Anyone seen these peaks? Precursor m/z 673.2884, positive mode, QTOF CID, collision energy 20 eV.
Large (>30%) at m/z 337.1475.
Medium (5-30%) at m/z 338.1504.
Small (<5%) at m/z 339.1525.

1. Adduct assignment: [2M+H]+
2. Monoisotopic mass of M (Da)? 336.1398
3. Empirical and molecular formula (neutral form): C16H18F2N4O2
4. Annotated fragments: 337.1475 C16H19F2N4O2+
5. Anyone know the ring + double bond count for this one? 9
